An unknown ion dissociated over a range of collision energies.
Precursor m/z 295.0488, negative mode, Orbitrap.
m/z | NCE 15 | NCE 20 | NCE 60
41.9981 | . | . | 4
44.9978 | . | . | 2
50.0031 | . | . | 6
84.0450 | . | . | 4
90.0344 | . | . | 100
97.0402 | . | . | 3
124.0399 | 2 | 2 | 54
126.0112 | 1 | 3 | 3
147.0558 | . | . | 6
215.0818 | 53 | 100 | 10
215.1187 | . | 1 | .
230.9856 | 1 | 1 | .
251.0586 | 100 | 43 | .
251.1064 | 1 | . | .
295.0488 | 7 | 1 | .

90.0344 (C6H4N-) becomes the base peak at high energy, while 251.0586 (C12H12ClN2O2-) holds that role at low energy.
Q: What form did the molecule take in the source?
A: [M-H]-
Q: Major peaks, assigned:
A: 251.0586 C12H12ClN2O2-; 215.0818 C12H11N2O2-; 124.0399 C6H6NO2-; 90.0344 C6H4N-
Q: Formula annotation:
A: C13H13ClN2O4
Q: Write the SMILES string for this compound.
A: C(=O)(NCC(=O)Nc1ccc(Cl)c(C(=O)O)c1)C1CC1
